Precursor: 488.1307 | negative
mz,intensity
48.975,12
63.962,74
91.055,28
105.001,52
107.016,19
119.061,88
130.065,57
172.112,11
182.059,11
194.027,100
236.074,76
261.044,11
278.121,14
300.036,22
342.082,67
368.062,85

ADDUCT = [M-H]-
NEUTRAL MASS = 489.1392
FORMULA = C23H27N3O5S2
FRAGMENTS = 368.062 C16H18NO5S2-; 342.082 C15H20NO4S2-; 236.074 C12H14NO2S-; 119.061 C7H7N2-; 63.962 O2S-
SMILES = CCCS(=O)(=O)c1c(S(=O)(=O)CCC)c2c(C)cccn2c1C(=O)NN=Cc1ccccc1
INSTRUMENT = Orbitrap ID-X
COLLISION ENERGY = NCE 20/30/60 merged
